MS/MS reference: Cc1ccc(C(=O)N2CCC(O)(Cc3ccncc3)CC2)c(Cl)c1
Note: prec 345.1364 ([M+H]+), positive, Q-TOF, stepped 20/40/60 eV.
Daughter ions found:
strong (>30%): 94.066 153.010 345.137
medium (5-30%): 93.058 125.016 327.127
weak (<5%): 106.066 158.097
CCS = 189.8
